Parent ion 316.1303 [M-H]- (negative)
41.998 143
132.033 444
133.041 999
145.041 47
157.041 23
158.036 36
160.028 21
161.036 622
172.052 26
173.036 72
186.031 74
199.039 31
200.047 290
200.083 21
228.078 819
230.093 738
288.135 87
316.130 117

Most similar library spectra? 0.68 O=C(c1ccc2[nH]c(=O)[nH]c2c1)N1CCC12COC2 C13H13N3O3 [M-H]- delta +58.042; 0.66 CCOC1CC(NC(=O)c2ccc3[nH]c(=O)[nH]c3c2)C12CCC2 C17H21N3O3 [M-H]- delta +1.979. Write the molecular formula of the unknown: C16H19N3O4. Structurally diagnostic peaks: 41.998 = cyanate. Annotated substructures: amide; alcohol; benzene ring; pyrrolidine. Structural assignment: CC(C)(O)C1CCCN1C(=O)c1ccc2[nH]c(=O)c(=O)[nH]c2c1. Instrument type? Orbitrap ID-X, MSn scans merged into one pseudo-MS2. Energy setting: NCE 20/40/45/60 merged.
